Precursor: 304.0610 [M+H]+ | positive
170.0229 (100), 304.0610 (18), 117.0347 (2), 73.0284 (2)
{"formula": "C10H11ClFN5O3", "precursor_ion": "C10H12ClFN5O3+", "fragments": "170.0229 C5H5ClN5+", "class": "Purine nucleosides / Purine 2-deoxyribonucleosides", "smiles": "Nc1nc(Cl)nc2c1ncn2C1OC(CO)C(O)C1F", "name": "Clofarabine", "instrument": "Orbitrap ID-X", "collision_energy": "NCE 20"}
